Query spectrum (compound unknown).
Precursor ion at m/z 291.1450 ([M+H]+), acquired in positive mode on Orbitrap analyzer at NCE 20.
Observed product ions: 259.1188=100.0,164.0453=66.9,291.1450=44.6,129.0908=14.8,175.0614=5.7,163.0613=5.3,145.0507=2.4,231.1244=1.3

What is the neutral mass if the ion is [M+H]+? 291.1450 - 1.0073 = 290.1377 Da.
The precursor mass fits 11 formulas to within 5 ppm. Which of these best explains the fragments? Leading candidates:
C14H18N4O3 -0.6 ppm, 100%
C10H22F3N2O2P +2.2 ppm, 98%
C9H19ClN8O +2.4 ppm, 86%
C10H22F3N2O2P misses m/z 145.0507; C14H18N4O3 gets it as C7H5N4+.
Assigned: C14H18N4O3; ppm error -0.6; rings + double bonds 8.
Major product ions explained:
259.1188 C13H15N4O2+, loss of methanol (CH4O)
175.0614 C8H7N4O+, loss of C6H12O2
163.0613 C7H7N4O+, loss of C7H12O2
129.0908 C7H13O2+, loss of C7H6N4O
Parts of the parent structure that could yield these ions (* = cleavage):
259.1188 *C(=O)C(C)(C)CCNC(=O)c1ccnc2nc[nH]c12
175.0614 *CNC(=O)c1ccnc2nc[nH]c12
163.0613 *NC(=O)c1ccnc2nc[nH]c12
129.0908 *CCC(C)(C)C(=O)OC
With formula C14H18N4O3, the structure that explains the spectrum is COC(=O)C(C)(C)CCNC(=O)c1ccnc2nc[nH]c12.
Exact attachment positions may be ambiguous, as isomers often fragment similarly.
